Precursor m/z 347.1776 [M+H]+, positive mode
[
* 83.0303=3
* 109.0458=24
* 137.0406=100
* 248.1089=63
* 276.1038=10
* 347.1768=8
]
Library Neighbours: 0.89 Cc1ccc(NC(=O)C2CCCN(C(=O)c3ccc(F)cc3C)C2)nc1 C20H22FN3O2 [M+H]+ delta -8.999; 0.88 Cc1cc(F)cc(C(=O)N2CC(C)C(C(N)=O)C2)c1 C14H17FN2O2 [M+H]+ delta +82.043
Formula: C19H23FN2O3
Fragments: 276.1038 C15H15FNO3+, 248.1089 C14H15FNO2+, 137.0406 C8H6FO+, 109.0458 C7H6F+
Smiles: C1CCN(C(=O)C2CC3OCCC3N2C(=O)c2ccc(F)c(C)c2)C1
Instrument: Bruker timsTOF Pro 2
Collision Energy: 20/40/60 eV combined
Ccs: 179.9
